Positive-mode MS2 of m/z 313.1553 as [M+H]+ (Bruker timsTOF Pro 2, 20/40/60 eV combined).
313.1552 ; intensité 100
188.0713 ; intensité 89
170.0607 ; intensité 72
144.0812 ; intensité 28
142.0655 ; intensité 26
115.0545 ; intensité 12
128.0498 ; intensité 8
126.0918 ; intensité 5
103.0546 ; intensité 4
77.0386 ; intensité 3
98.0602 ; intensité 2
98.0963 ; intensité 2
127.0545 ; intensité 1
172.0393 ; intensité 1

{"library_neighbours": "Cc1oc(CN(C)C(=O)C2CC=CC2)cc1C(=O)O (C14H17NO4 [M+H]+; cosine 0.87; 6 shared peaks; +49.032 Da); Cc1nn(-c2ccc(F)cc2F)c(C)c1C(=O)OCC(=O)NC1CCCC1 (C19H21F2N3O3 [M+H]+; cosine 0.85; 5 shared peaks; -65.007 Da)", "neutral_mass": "312.1474", "candidate_formulas": "C18H20N2O3 (+2.0 ppm), C15H27ClF2S (-3.1 ppm), C17H25ClO3 (-3.8 ppm), C13H18F2N6O (-9.6 ppm); 37 CHNOPSFCl formulas within 10 ppm", "formula": "C18H20N2O3", "fragments": "188.0713 C11H10NO2+; 170.0607 C11H8NO+; 144.0812 C10H10N+", "smiles": "c1cc2nc(C)ccc2cc1C(=O)OCC1CC(=O)N(CC)C1"}
